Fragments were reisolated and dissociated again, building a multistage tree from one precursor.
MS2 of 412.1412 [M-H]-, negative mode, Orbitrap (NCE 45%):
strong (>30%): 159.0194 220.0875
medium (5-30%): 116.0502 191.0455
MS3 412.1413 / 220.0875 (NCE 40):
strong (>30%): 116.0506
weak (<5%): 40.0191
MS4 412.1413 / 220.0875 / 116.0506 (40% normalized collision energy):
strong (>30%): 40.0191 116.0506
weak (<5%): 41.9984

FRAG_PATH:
C23H18N5O3-, minus C9H8N2O3 gives C14H10N3-, minus C6H4N2 gives C8H6N-
{"formula": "C23H19N5O3", "smiles": "n1(-c2ccccc2)cc(C(=O)Nc2ccc(NC(=O)OC)cc2)c(-c2cccnc2)n1"}
